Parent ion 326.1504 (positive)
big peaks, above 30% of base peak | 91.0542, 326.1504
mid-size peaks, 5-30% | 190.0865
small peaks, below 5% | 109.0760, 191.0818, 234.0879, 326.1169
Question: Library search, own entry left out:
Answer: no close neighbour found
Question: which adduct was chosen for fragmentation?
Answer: [M+H]+
Question: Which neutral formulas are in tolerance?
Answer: C11H25ClN5O2P (-1.0 ppm), C18H19N3O3 (+1.5 ppm), C15H26ClF2NS (-3.5 ppm); 18 CHNOPSFCl formulas within 5 ppm
Question: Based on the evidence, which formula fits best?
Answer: C18H19N3O3
Question: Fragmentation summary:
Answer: 190.0865 C11H12NO2+; 109.0760 C6H9N2+; 91.0542 C7H7+
Question: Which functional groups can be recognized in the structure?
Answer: amide; lactam; benzene ring; pyridine; morpholine
Question: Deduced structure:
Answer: O=C(NCc1ccccn1)C1COCC(=O)N1Cc1ccccc1
Question: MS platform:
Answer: Orbitrap ID-X
Question: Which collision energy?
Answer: NCE 20%
